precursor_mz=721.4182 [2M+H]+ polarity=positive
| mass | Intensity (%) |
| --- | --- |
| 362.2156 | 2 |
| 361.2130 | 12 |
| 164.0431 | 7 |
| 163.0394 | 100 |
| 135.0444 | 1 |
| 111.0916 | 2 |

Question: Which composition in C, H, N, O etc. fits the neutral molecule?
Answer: C20H28N2O4
Question: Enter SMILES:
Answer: CC(C)C(C)NC(=O)C1CCN(C(=O)c2ccc3c(c2)OCCO3)CC1
Question: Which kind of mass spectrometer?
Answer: Bruker timsTOF Pro 2
Question: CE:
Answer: 60 eV
Question: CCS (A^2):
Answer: 280.9
